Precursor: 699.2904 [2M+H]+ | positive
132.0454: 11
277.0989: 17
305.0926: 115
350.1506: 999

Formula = C20H19N3O3
Precursor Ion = C40H39N6O6+
Fragments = 350.1506 C20H20N3O3+, 305.0926 C18H13N2O3+
Groups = amide, benzene ring, pyridine
Name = N-ethyl-3-[2-(4-oxo-1,4-dihydroquinolin-1-yl)acetamido]benzamide
Smiles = c1cccc2c1c(=O)ccn2CC(=O)Nc1cccc(C(=O)NCC)c1
Instrument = Bruker timsTOF Pro 2
Collision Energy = 20/40/60 eV combined
Ccs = 253.6
